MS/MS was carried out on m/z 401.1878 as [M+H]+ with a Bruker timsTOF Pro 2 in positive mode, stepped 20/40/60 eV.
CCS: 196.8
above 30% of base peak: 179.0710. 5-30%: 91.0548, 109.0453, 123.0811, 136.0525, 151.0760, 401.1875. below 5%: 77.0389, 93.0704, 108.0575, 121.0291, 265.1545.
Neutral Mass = 400.1798
Diagnostic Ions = 109.0453 = fluorobenzyl, 91.0548 = benzyl/tropylium, 77.0389 = phenyl
Formula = C22H25FN2O4
Rdbe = 11
Name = 1-[4-(3,5-dimethoxy-4-methylbenzoyl)piperazin-1-yl]-2-(4-fluorophenyl)ethan-1-one
Smiles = COc1cc(C(=O)N2CCN(C(=O)Cc3ccc(F)cc3)CC2)cc(OC)c1C
